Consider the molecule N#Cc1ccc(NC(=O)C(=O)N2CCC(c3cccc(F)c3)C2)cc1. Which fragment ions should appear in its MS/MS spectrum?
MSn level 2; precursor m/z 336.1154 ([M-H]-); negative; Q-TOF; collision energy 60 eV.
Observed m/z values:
mz: [117.046, 143.026, 115.030, 116.014, 90.034, 101.038, 114.021]
intensity: [100, 59, 18, 10, 6, 3, 2]
label: ["C7H5N2-", "C8H3N2O-", "C7H3N2-", "C7H2NO-", "C6H4N-", "C8H5-", "C7H2N2-"]
